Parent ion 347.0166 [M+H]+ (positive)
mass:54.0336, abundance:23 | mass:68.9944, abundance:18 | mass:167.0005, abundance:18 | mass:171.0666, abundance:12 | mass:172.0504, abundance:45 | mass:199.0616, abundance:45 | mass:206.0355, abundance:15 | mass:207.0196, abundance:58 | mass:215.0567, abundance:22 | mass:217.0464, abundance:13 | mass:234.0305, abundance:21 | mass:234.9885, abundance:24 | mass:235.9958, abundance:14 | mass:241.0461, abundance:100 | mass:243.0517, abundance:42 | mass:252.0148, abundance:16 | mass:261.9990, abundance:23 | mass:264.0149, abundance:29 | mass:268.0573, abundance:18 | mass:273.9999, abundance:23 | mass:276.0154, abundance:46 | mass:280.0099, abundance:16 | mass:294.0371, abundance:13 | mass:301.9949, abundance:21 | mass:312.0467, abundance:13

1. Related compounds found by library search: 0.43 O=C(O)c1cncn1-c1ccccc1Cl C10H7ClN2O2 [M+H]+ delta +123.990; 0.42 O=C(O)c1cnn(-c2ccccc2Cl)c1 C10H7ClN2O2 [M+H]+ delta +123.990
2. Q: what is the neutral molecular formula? C12H6ClF3N4O3
3. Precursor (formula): C12H7ClF3N4O3+
4. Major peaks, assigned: 268.0573 C11H7F3N4O+; 243.0517 C11H7N4O3+; 235.9958 C8H4ClF3N2O+; 234.9885 C8H3ClF3N2O+; 215.0567 C10H7N4O2+; 199.0616 C10H7N4O+; 167.0005 C7H4ClN2O+; 68.9944 CF3+
5. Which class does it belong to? Organoheterocyclic compounds > Benzimidazoles
6. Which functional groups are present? carboxylic acid; benzene ring; imidazole; pyrazole; trifluoromethyl; aryl chloride
7. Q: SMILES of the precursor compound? O=C(O)c1cnn(-c2nc3cc(OC(F)(F)F)c(Cl)cc3[nH]2)c1
8. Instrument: Orbitrap ID-X
9. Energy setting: 60% (normalized)
